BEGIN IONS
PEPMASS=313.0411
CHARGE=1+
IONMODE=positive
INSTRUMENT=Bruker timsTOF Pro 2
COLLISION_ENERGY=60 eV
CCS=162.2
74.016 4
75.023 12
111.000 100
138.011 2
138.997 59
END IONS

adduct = [M+H]+
neutral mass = 312.0335
precursor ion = C13H14ClN2O3S+
fragments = 111.000 C6H4Cl+; 75.023 C6H3+; 74.016 C6H2+
formula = C13H13ClN2O3S
rdbe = 8
groups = sulfone, benzene ring, aryl chloride
smiles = CS(=O)(=O)C1(c2noc(-c3ccccc3Cl)n2)CCC1
